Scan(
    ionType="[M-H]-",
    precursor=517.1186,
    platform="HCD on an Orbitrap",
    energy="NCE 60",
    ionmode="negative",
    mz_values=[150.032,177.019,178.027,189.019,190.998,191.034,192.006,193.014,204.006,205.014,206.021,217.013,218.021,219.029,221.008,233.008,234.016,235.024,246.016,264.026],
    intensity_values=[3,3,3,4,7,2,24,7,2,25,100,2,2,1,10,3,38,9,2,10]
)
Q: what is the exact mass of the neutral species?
518.1272
Precursor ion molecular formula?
C21H25O15-
Peak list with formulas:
234.016 C11H6O6-; 221.008 C10H5O6-; 206.021 C10H6O5-; 205.014 C10H5O5-; 192.006 C9H4O5-
Assign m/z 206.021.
C10H6O5-
Fragment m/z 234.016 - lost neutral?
C10H19O9
Determine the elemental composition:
C21H26O15
Unsaturation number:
9
Which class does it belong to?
Coumarin glycosides
Which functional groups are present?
phenol; alcohol; glycoside; benzene ring
Structure, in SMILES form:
O=c1ccc2c(O)c(C3OC(CO)C(O)C(O)C3O)c(O)c(OC3OC(CO)C(O)C(O)C3O)c2o1
